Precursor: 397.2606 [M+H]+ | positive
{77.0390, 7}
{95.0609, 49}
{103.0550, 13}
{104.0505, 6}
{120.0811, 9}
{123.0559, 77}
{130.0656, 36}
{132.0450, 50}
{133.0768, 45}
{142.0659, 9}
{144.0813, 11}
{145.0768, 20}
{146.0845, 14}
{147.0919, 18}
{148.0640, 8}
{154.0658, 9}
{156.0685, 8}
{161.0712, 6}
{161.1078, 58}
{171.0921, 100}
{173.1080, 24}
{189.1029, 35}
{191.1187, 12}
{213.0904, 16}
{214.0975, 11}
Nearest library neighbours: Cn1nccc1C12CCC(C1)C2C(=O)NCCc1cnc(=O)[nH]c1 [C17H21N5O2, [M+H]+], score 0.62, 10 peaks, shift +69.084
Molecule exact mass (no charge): 396.2525
Provide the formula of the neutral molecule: C23H32N4O2
MS2 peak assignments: 171.0921 C11H11N2+, 161.1078 C10H13N2+, 123.0559 C6H7N2O+
Mass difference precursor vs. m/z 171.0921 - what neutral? C12H22N2O2
Please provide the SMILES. c1(CN2CCC(O)CC2)cccc(NC(=O)c2cn(C)nc2C2CCCCC2)c1
Instrument: Bruker timsTOF Pro 2
CE: 60 eV
CCS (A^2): 209.4
